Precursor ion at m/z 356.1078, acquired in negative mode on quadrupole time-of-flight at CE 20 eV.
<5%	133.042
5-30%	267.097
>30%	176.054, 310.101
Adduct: [M+HCOO]-
Formula: C17H17N3OS
Fragments: 310.101 C17H16N3OS-; 176.054 C10H10NS-
Rdbe: 11
Smiles: CC(NC(=O)NCc1ccncc1)c1csc2ccccc12
